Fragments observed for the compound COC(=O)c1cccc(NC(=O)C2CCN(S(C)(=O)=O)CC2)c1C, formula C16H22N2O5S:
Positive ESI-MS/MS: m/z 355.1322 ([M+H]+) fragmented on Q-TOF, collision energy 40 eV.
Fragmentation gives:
mz 82.0639 abund 0.05 = C5H8N+
mz 83.0709 abund 0.07 = C5H9N+
mz 84.0806 abund 0.79 = C5H10N+
mz 107.0686 abund 0.02
mz 108.0110 abund 0.21 = C2H6NO2S+
mz 108.0144 abund 0.06
mz 110.0044 abund 0.02
mz 162.0589 abund 1.00 = C6H12NO2S+
mz 164.0542 abund 0.03
mz 188.0726 abund 0.02
CCS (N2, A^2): 181.9
